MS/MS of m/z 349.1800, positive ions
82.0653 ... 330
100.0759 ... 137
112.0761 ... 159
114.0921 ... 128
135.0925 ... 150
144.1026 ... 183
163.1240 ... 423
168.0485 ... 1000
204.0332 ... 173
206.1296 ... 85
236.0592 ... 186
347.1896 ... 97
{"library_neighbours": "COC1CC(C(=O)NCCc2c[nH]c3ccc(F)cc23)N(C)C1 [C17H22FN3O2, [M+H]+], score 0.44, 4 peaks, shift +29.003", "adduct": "[M+H]+", "candidate_formulas": "C15H28N2O5S (+2.4 ppm), C11H27F2N4O4P (-3.1 ppm), C11H21F5N6O (+8.7 ppm); 51 CHNOPSFCl formulas within 10 ppm", "formula": "C15H28N2O5S", "fragments": "236.0592 C8H14NO5S+, 204.0332 C7H10NO4S+, 144.1026 C7H14NO2+, 114.0921 C6H12NO+, 112.0761 C6H10NO+, 100.0759 C5H10NO+, 82.0653 C5H8N+", "rdbe": "3", "smiles": "COC1CC(CO)N(C(=O)CS(=O)(=O)NC2CCC(C)CC2)C1", "name": "2-[(2S,4R)-2-(hydroxymethyl)-4-methoxypyrrolidin-1-yl]-N-(4-methylcyclohexyl)-2-oxoethane-1-sulfonamide", "instrument": "Bruker timsTOF Pro 2", "collision_energy": "40 eV", "ccs": "186.6"}
